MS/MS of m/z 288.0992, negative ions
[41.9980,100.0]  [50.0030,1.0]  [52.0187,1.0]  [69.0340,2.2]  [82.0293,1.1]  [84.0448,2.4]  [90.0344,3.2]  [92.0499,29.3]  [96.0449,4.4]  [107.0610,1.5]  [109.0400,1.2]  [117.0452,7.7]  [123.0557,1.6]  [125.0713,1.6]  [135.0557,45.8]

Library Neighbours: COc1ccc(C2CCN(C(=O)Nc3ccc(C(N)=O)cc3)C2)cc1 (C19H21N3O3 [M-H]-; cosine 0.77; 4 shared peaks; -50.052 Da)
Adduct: [M-H]-
Neutral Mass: 289.1063
Formula: C14H15N3O4
Diagnostic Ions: 41.9980 = cyanate
Smiles: Cc1nc(C(=O)NCc2c(C)noc2C)ccc1C(=O)O
Instrument: Orbitrap ID-X
Collision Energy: 60% (normalized)
